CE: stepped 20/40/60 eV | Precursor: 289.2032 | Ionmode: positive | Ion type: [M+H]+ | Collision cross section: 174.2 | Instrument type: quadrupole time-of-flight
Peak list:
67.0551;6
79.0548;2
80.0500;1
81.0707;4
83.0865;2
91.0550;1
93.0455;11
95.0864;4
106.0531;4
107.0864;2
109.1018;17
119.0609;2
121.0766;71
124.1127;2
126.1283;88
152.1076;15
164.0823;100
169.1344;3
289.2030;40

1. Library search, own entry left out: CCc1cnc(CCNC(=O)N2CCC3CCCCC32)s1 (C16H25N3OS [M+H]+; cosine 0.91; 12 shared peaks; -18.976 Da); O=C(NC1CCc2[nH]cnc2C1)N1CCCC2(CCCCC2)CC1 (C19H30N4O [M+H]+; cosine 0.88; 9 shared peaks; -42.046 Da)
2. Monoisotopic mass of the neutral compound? 288.1950
3. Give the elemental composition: C16H24N4O
4. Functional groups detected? urea, pyrrolidine
5. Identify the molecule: N-[2-(3-methylpyrazin-2-yl)ethyl]-octahydro-1H-isoindole-2-carboxamide
6. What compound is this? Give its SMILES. Cc1nccnc1CCNC(=O)N1CC2CCCCC2C1
